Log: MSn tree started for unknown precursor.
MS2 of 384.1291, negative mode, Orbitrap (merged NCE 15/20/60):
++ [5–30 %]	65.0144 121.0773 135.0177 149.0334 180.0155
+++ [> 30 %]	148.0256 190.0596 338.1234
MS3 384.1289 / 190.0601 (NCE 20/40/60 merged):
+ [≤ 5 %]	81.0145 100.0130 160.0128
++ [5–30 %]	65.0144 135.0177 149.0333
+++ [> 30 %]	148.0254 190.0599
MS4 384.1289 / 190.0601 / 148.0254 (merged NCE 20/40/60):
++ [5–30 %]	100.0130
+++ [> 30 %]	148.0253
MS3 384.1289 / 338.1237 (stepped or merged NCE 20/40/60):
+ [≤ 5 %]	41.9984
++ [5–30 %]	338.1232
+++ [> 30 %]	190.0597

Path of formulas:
C16H17F3N5O3-, minus C9H10N2O3 gives C7H7F3N3-, minus C2H4N gives C5H3F3N2-
C16H17F3N5O3-, minus CH2O2 gives C15H15F3N5O-
1. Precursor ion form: [M+HCOO]-
2. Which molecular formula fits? C15H16F3N5O
3. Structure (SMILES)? Cc1cc(NC(=O)N2CCn3nc(C(F)(F)F)cc3C2)cc(C)n1
